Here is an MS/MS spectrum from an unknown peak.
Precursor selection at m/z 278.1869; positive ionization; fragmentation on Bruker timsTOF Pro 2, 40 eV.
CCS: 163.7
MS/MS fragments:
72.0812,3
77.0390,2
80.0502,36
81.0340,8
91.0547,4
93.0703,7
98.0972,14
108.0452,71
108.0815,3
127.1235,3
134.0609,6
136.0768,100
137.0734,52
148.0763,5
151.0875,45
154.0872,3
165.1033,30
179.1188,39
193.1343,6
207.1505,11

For [M+H]+ the neutral molecule weighs 278.1869 - 1.0073 = 277.1796.
Of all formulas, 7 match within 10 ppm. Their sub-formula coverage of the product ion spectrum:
C8H23N9S -0.3 ppm, 27%
C12H24FN3O3 -2.0 ppm, 16%
C15H23N3O2 +2.2 ppm, 88%
C10H24ClN7 +5.2 ppm, 73%
C8H20FN9O +7.7 ppm, 37%
Formula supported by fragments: C15H23N3O2, +2.2 ppm, RDBE 6.
Reading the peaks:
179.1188 C10H15N2O+, loss of C5H9NO
165.1033 C9H13N2O+, loss of C6H11NO
151.0875 C8H11N2O+, loss of C7H13NO
137.0734 C7H9N2O+, loss of C8H15NO
136.0768 C8H10NO+, loss of C7H14N2O
108.0452 C6H6NO+, loss of C9H18N2O
80.0502 C5H6N+, loss of C10H18N2O2
Formula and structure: C15H23N3O2; CCOc1cccc(CN2CCCNC(=O)C2CC)n1
